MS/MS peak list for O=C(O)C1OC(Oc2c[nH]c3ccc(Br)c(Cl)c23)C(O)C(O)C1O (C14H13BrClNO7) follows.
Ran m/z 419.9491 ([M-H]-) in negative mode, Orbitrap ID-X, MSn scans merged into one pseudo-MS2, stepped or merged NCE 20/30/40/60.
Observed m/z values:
strong (>30%): 78.9186 [Br-] 85.0293 [C4H5O2-] 113.0243 [C5H5O3-] 243.9162 [C8H4BrClNO-] 419.9476 [C14H12BrClNO7-]
medium (5-30%): 59.0134 [C2H3O2-] 71.0135 [C3H3O2-] 175.0246 [C6H7O6-]
